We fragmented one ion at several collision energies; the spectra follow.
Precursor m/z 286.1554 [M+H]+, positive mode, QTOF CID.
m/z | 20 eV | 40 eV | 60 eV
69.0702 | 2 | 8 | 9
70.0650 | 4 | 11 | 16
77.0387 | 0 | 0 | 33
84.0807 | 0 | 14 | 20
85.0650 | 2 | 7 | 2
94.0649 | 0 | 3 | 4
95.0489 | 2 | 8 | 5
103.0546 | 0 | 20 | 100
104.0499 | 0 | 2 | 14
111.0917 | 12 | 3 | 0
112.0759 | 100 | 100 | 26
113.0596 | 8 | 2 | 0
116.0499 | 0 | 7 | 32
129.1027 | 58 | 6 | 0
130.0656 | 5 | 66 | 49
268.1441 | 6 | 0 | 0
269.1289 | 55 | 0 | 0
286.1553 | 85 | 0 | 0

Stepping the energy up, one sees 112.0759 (C6H10NO+) lose its lead to 103.0546 (C8H7+).
FRAGMENTS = 269.1289 C16H17N2O2+, 130.0656 C9H8N+, 129.1027 C6H13N2O+, 116.0499 C8H6N+, 112.0759 C6H10NO+, 111.0917 C6H11N2+, 104.0499 C7H6N+, 103.0546 C8H7+
FORMULA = C16H19N3O2
SMILES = CC1NC(=O)CCC1NC(=O)CCc1ccc(C#N)cc1
